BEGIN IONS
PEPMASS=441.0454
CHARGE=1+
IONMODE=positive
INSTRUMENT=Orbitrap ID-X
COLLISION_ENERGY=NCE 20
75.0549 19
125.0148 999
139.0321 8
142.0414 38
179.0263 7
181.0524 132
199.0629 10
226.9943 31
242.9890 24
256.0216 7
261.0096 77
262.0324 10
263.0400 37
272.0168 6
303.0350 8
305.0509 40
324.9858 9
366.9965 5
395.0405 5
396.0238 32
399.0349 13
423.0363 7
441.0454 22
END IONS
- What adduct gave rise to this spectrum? [M+H]+
- If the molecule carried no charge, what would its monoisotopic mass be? 440.0380
- formula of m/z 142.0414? C7H9ClN+
- Which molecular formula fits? C17H17ClN4O4S2
- Present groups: amide; sulfonamide; benzene ring; thiophene; aryl chloride
- Compound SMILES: c1(C)nc(-c2cc(S(=O)(=O)NCC(=O)NCc3ccccc3Cl)c(C)s2)no1
- Library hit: N-[(2-CHLOROPHENYL)METHYL]-2-[2-METHYL-5-(5-METHYL-1,2,4-OXADIAZOL-3-YL)THIOPHENE-3-SULFONAMIDO]ACETAMIDE
